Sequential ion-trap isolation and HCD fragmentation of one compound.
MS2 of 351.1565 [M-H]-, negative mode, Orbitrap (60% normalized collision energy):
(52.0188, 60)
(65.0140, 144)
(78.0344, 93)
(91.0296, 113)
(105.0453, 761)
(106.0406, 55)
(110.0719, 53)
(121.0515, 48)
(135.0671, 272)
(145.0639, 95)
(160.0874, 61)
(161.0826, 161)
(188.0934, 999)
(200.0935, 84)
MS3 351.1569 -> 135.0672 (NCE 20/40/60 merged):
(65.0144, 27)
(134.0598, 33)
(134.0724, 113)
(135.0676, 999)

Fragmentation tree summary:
C18H19N6O2- -(C12H12N2O2)-> C6H7N4-
{"formula": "C18H20N6O2", "smiles": "CCc1nc(C2CN(C(=O)c3ccc(OC)cc3)Cc3cn[nH]c32)n[nH]1"}
